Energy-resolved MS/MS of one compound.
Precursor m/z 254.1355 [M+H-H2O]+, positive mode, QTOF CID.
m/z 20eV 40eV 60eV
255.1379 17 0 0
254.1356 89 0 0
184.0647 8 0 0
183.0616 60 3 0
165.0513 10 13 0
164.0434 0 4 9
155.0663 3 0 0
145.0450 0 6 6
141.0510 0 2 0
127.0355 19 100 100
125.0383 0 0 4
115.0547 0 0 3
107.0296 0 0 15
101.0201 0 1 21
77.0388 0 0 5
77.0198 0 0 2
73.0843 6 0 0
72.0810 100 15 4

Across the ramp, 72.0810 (C4H10N+) is the base peak at the low end and 127.0355 (C7H5F2+) at the high end.
{"fragments": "183.0616 C10H9F2O+, 165.0513 C10H7F2+, 127.0355 C7H5F2+, 107.0296 C7H4F+, 72.0810 C4H10N+", "formula": "C14H19F2NO2", "name": "4-(3,4-difluorophenyl)-N-(2-hydroxy-2-methylpropyl)butanamide", "smiles": "CC(C)(O)CNC(=O)CCCc1ccc(F)c(F)c1"}
